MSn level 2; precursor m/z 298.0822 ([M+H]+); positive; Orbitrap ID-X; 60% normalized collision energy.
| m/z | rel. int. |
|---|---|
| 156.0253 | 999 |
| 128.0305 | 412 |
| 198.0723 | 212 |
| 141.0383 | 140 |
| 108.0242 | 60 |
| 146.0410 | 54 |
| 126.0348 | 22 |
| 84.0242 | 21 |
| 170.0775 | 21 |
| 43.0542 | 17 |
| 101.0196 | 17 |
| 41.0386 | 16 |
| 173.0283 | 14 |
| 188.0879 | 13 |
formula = C13H13F2N3OS
precursor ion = C13H14F2N3OS+
groups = amide, aniline nitrogen, benzene ring, thiazole, aryl fluoride
smiles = CCCNc1c(F)cc(C(=O)Nc2nccs2)cc1F
name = 3,5-difluoro-4-(propylamino)-N-(1,3-thiazol-2-yl)benzamide
